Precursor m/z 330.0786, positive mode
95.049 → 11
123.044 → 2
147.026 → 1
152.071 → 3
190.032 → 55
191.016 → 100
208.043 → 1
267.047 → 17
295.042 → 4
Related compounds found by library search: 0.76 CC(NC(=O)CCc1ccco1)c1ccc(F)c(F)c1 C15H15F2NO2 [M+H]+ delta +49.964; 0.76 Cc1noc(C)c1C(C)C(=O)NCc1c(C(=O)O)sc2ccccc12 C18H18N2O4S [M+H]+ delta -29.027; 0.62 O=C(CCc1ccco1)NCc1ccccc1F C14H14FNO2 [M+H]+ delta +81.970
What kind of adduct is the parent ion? [M+H]+
Formulas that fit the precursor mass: C17H15NO4S (-2.6 ppm), C15H9F2N5O2 (-3.4 ppm), C6H16F4N5O2PS (+4.5 ppm); 40 CHNOPSFCl formulas within 5 ppm
Empirical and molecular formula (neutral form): C17H15NO4S
What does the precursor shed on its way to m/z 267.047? CH5NO2
Please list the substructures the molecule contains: carboxylic acid; amide; benzene ring; furan; thiophene
What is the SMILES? Cc1ccc(CC(=O)NCc2c(C(=O)O)sc3ccccc23)o1
Instrument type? Orbitrap ID-X
Which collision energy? NCE 20
